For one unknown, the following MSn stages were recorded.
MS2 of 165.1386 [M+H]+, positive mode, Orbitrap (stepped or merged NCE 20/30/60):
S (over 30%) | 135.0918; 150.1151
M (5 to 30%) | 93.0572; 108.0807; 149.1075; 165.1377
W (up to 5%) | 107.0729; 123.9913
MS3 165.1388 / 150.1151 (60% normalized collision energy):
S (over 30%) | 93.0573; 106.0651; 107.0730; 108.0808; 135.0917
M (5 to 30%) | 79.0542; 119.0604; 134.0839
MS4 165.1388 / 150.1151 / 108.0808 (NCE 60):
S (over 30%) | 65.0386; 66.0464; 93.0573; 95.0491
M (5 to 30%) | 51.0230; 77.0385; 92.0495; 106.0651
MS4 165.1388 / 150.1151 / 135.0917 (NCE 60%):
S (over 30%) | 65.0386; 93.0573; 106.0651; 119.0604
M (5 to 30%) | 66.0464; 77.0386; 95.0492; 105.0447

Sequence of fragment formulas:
C10H17N2+, minus CH3 gives C9H14N2+, minus C2H4N gives C7H10N+
C10H17N2+, minus CH3 gives C9H14N2+, minus CH3 gives C8H11N2+
Q: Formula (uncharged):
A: C10H16N2
Q: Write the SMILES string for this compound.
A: CN(C)c1ccc(N(C)C)cc1
